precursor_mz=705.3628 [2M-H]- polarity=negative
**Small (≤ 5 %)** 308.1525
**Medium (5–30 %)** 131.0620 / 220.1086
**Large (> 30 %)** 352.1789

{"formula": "C19H23N5O2", "smiles": "Cc1nc2ccccc2n1CCNC(=O)c1n[nH]c2c1CC(C)OC2C", "instrument": "Bruker timsTOF Pro 2", "collision_energy": "20/40/60 eV combined", "ccs": "274.1"}
